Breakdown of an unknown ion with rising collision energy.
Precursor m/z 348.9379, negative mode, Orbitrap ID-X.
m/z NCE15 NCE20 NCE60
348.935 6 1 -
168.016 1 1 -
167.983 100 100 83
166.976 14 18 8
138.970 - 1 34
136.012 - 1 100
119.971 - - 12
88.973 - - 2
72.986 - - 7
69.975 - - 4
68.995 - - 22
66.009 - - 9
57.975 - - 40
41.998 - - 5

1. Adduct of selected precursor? [M-H]-
2. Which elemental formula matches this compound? C10H6BrF3N4S
3. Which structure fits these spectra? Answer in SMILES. C1(c2ccc(Br)cc2)Nn2c(nnc2C(F)(F)F)S1
4. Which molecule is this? 6-(4-bromophenyl)-3-(trifluoromethyl)-5,6-dihydro[1,2,4]triazolo[3,4-b][1,3,4]thiadiazole
